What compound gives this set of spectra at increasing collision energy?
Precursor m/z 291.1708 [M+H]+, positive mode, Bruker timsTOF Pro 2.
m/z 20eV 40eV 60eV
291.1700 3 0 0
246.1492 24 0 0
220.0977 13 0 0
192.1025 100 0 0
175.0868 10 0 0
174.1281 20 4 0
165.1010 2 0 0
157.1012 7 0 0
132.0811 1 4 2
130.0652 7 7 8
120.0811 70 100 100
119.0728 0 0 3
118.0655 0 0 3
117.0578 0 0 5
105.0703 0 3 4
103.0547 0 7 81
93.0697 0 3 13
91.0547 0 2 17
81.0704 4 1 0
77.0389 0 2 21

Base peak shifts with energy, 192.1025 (C11H14NO2+) first, then 120.0811 (C8H10N+) at the top of the ramp.
Write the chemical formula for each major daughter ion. 246.1492 C15H20NO2+, 220.0977 C12H14NO3+, 192.1025 C11H14NO2+, 175.0868 C10H11N2O+, 174.1281 C12H16N+, 120.0811 C8H10N+, 103.0547 C8H7+, 93.0697 C7H9+. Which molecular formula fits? C16H22N2O3. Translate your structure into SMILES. CC(OCC1CC1)C(=O)NC(Cc1ccccc1)C(N)=O.
